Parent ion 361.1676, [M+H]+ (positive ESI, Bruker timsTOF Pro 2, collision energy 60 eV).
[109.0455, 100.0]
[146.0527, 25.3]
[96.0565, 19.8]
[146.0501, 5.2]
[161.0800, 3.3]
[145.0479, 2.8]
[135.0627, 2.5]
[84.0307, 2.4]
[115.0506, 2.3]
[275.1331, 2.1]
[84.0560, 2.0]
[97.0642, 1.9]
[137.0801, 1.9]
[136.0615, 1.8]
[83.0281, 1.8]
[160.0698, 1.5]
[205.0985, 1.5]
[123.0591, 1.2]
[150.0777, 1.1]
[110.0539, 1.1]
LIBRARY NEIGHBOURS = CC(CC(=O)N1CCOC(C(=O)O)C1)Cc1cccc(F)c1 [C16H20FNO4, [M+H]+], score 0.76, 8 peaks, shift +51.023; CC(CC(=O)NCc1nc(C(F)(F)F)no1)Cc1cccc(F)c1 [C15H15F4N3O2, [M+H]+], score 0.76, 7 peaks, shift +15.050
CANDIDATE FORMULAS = C18H21FN4O3 (+1.5 ppm), C19H30Cl2O2 (-5.4 ppm), C15H31Cl2FN2S (+9.5 ppm); 76 CHNOPSFCl formulas within 10 ppm
FORMULA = C18H21FN4O3
DIAGNOSTIC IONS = 109.0455 = fluorobenzyl
SMILES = Cc1nnc2n1CC(C(=O)O)N(C(=O)CC(C)Cc1cccc(F)c1)C2
NAME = 7-[4-(3-fluorophenyl)-3-methylbutanoyl]-3-methyl-5H,6H,7H,8H-[1,2,4]triazolo[4,3-a]pyrazine-6-carboxylic acid
